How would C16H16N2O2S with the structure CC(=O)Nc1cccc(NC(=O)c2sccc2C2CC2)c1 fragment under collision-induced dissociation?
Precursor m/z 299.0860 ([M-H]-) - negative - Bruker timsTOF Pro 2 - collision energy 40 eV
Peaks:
peak_mz,Rel. Int.
122.0200,25
123.0277,87
133.0407,100
175.0509,75
Collision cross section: 176.2
